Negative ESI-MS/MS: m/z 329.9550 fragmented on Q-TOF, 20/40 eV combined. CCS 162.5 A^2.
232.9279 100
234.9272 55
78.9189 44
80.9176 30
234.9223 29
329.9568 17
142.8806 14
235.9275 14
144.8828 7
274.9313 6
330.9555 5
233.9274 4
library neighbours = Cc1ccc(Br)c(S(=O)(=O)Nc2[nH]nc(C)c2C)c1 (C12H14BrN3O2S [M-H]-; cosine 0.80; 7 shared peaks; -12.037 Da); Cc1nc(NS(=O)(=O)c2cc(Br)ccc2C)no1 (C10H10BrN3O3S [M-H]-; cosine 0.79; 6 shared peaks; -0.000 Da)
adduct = [M-H]-
formula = C10H10BrN3O3S
diagnostic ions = 78.9189 = bromide
name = 3-bromo-4-methyl-N-(5-methyl-1,2,4-oxadiazol-3-yl)benzene-1-sulfonamide
smiles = Cc1nc(NS(=O)(=O)c2ccc(C)c(Br)c2)no1
